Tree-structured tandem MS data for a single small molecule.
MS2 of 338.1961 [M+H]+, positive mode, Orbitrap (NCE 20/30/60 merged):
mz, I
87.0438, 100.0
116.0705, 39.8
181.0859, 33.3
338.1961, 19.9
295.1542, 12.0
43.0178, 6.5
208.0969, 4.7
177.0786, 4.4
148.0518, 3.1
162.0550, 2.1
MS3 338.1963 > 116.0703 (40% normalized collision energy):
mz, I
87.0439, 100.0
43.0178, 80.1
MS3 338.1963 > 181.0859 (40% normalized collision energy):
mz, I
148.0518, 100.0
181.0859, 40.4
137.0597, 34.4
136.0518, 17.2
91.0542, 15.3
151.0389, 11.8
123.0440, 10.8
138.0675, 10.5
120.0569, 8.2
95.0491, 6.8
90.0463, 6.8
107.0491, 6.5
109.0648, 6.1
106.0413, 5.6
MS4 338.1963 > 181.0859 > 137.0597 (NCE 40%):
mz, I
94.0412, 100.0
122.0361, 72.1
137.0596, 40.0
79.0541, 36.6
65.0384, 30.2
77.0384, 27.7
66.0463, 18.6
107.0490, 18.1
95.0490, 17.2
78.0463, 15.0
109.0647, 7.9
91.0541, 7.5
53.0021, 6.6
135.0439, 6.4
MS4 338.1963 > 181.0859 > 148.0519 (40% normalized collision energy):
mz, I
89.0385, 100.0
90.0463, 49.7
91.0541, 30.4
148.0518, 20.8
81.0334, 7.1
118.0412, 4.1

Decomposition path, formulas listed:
C18H28NO5+ -(C13H18O3)-> C5H10NO2+
C18H28NO5+ -(C8H15NO2)-> C10H13O3+ -(C2H4O)-> C8H9O2+
C18H28NO5+ -(C8H15NO2)-> C10H13O3+ -(CH5O)-> C9H8O2+
Based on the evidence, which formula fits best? C18H27NO5. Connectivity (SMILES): COc1cc(C2NCCC3(OCCO3)C2(C)C)cc(OC)c1OC.
